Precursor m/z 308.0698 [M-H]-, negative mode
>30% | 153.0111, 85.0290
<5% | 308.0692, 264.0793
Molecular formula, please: C15H16ClNO4
For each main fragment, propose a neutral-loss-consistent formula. 153.0111 C8H6ClO-, 85.0290 C4H5O2-
Which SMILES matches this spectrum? O=C(O)C1(C(=O)N2CCOC(c3ccc(Cl)cc3)C2)CC1
Instrument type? Bruker timsTOF Pro 2
Which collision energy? 20/40/60 eV combined
Collision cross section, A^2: 170.7
